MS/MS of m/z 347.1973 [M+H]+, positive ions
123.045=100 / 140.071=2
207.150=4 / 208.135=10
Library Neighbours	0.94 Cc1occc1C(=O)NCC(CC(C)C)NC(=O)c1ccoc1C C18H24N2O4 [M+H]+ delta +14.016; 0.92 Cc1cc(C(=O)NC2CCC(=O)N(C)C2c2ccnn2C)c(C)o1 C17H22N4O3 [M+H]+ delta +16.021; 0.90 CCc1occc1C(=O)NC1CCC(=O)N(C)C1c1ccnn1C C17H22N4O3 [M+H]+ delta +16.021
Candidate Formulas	C19H26N2O4 (+2.2 ppm), C19H27ClN4 (-6.9 ppm), C18H29F2O2P (+7.8 ppm), C24H26O2 (-9.4 ppm); 39 CHNOPSFCl formulas within 10 ppm
Formula	C19H26N2O4
Fragments	208.135 C12H18NO2+; 207.150 C12H19N2O+; 123.045 C7H7O2+
Smiles	c1(C)cc(C)c(C(=O)NCC(NC(=O)c2oc(C)cc2C)C(C)C)o1
Instrument	Bruker timsTOF Pro 2
Collision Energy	40 eV
Ccs	190.3
